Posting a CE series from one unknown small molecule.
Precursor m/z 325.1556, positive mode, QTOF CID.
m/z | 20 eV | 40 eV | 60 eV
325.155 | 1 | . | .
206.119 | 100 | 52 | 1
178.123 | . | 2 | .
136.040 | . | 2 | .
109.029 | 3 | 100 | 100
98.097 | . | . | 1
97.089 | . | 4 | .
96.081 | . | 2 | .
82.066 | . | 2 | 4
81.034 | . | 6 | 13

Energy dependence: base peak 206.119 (C12H16NO2+) at low CE -> 109.029 (C6H5O2+) at high CE.
Ion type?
[M+H]+
Assign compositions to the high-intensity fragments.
206.119 C12H16NO2+; 109.029 C6H5O2+; 81.034 C5H5O+
Assigned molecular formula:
C19H20N2O3
Putative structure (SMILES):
N#Cc1cccc(OCc2ccoc2C(=O)N2CCCCCC2)c1
